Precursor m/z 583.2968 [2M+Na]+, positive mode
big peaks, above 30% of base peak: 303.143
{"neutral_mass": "280.1535", "formula": "C13H20N4O3", "precursor_ion": "C26H40N8NaO6+", "instrument": "Bruker timsTOF Pro 2", "collision_energy": "20 eV", "ccs": "230.7"}
